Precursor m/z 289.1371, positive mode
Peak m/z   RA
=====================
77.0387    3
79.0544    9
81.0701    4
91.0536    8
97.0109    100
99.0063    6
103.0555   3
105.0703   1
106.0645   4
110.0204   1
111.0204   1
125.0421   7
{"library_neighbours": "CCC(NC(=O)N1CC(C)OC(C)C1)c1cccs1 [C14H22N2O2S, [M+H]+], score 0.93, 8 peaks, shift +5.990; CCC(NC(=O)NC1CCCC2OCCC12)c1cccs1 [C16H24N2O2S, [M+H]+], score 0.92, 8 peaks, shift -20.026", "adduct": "[M+H]+", "neutral_mass": "288.1296", "candidate_formulas": "C8H22ClFN6S (-0.3 ppm), C16H20N2OS (+0.7 ppm), C13H18F2N2O3 (+4.4 ppm); 28 CHNOPSFCl formulas within 10 ppm", "formula": "C16H20N2OS", "fragments": "97.0109 C5H5S+, 91.0536 C7H7+, 79.0544 C6H7+", "diagnostic_ions": "91.0536 = benzyl/tropylium, 77.0387 = phenyl", "smiles": "C(N)(CC(=O)NC(C)Cc1cccs1)c1ccccc1", "instrument": "Bruker timsTOF Pro 2", "collision_energy": "60 eV", "ccs": "169.7"}
